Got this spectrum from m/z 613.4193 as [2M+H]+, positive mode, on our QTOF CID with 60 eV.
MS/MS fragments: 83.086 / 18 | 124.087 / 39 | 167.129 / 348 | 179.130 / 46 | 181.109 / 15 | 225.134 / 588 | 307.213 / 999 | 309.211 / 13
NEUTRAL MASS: 306.2056
FORMULA: C16H26N4O2
FRAGMENTS: 307.213 C16H27N4O2+, 225.134 C10H17N4O2+, 179.130 C9H15N4+, 167.129 C8H15N4+, 124.087 C6H10N3+
RDBE: 6
SMILES: CC(C)c1nnc2n1CCN(C(=O)COC1CCCCC1)C2
NAME: 2-(cyclohexyloxy)-1-[3-(propan-2-yl)-5H,6H,7H,8H-[1,2,4]triazolo[4,3-a]pyrazin-7-yl]ethan-1-one
